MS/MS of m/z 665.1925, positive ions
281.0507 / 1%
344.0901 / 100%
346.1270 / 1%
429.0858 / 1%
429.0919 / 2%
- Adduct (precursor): [2M+Na]+
- What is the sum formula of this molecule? C16H16FNO5
- Report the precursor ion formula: C32H32F2N2NaO10+
- Fragment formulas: 344.0901 C16H16FNNaO5+
- Index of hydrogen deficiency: 9
- Instrument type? Bruker timsTOF Pro 2
- Which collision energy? 20/40/60 eV combined
- CCS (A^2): 240.1
